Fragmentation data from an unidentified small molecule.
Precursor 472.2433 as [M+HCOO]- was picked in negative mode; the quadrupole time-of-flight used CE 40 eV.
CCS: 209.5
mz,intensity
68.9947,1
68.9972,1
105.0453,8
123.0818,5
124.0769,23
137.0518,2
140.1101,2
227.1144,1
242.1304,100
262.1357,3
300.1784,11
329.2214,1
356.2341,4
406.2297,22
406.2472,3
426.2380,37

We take [M+HCOO]-, so the intact neutral weighs 472.2433 - 44.9982 = 427.2451 Da.
Of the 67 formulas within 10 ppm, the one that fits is C22H32F3N3O2 (+1.0 ppm, RDBE 7).
Annotated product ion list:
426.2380 C22H31F3N3O2-, loss of formic acid from the adduct (CH2O2)
406.2297 C22H30F2N3O2-, loss of CH3FO2
242.1304 C14H16N3O-, loss of C9H17F3O3
124.0769 C7H10NO-, loss of C16H23F3N2O3
105.0453 C6H5N2-, loss of C17H28F3NO4
Confirmed: Cn1ccc(C(NC(=O)C2CCC(NC(=O)CC3CCCCC3)CC2)C(F)(F)F)c1 (C22H32F3N3O2).
